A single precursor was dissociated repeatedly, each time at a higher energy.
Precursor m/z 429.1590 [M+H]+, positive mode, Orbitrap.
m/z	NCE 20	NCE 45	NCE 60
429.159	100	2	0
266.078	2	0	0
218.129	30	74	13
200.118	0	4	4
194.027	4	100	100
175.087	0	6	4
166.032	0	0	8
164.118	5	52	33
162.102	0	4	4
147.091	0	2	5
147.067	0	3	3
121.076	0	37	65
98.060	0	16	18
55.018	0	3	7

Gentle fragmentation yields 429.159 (C21H25N4O4S+) as the main ion, while stronger fragmentation makes 194.027 (C9H8NO2S+) the main ion.
fragments	218.129 C12H16N3O+, 194.027 C9H8NO2S+, 164.118 C9H14N3+, 121.076 C7H9N2+, 98.060 C5H8NO+
formula	C21H24N4O4S
smiles	CN1C(=O)Cc2cc(S(=O)(=O)CCC(=O)N3CCN(c4ccccn4)CC3)ccc21
name	1-METHYL-5-{3-OXO-3-[4-(PYRIDIN-2-YL)PIPERAZIN-1-YL]PROPANESULFONYL}-2,3-DIHYDRO-1H-INDOL-2-ONE
